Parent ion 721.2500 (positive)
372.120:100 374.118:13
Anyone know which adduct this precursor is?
[2M+Na]+
Formula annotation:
C16H20ClN5O2
Precursor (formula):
C32H40Cl2N10NaO4+
Which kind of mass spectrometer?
Bruker timsTOF Pro 2
Collision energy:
20 eV
Collision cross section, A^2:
267.8
